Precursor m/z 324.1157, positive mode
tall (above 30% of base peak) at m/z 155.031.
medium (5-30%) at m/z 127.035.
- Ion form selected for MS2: [M+H]+
- Possible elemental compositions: C15H15F2N3O3 (+0.9 ppm), C10H18FN5O4S (+6.4 ppm), C13H12F3N7 (-6.8 ppm), C13H17N5O3S (+9.9 ppm); 56 CHNOPSFCl formulas within 10 ppm
- Give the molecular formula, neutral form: C15H15F2N3O3
- Major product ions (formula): 155.031 C8H5F2O+; 127.035 C7H5F2+
- Substructures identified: amide, benzene ring, piperidine, aryl fluoride
- What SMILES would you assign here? Cc1ccc(F)c(C(=O)N2CCC(c3n[nH]c(=O)o3)CC2)c1F
- Instrument: Bruker timsTOF Pro 2
- Which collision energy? 40 eV
- Collision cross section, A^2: 172.9
